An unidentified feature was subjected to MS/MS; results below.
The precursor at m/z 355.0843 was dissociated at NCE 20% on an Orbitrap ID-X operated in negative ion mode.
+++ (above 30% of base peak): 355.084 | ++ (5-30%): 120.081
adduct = [M-H]-
neutral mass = 356.0928
precursor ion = C19H16ClN2O3-
formula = C19H17ClN2O3
rdbe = 12
class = Anilides
groups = amide, benzene ring, pyridine, aryl chloride
name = Laquinimod
smiles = CCN(C(=O)c1c(O)c2c(Cl)cccc2n(C)c1=O)c1ccccc1
